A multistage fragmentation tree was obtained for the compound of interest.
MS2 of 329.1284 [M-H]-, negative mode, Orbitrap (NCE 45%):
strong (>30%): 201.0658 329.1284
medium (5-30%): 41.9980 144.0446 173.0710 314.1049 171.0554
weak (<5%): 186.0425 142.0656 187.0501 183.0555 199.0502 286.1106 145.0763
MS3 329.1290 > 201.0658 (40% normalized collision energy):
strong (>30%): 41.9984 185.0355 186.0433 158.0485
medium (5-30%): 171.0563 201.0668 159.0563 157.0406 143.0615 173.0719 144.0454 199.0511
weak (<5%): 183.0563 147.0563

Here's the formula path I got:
C21H17N2O2- -(C10H8)-> C11H9N2O2-
formula: C21H18N2O2
smiles: CN1C(=O)CCc2cc(NC(=O)c3cccc4ccccc34)ccc21
